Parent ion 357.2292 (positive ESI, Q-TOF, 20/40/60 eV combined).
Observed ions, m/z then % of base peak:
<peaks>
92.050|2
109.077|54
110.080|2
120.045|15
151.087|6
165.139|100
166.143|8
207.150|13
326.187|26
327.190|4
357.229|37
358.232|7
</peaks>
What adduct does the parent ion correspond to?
[M+H]+
From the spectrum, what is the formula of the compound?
C20H28N4O2
SMILES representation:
CNC(=O)c1ccccc1NC(=O)CCc1c(C)nn(CC(C)C)c1C
